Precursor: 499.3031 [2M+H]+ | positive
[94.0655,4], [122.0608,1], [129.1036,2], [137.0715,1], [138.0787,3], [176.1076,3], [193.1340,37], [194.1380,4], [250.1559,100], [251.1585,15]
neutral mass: 249.1477
formula: C13H19N3O2
fragments: 250.1559 C13H20N3O2+, 193.1340 C11H17N2O+, 94.0655 C6H8N+
groups: lactam; secondary amine; pyridine
smiles: Cn1ccc(CNC2C(=O)NCC2(C)C)cc1=O
instrument: Bruker timsTOF Pro 2
collision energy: 40 eV
ccs: 211.7
